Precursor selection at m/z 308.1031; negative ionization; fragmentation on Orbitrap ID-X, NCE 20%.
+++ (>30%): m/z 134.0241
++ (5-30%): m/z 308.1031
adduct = [M-H]-
neutral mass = 309.1113
formula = C17H15N3O3
fragments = 134.0241 C7H4NO2-
rdbe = 12
smiles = O=C(CCn1c(=O)oc2ccccc21)NN=Cc1ccccc1
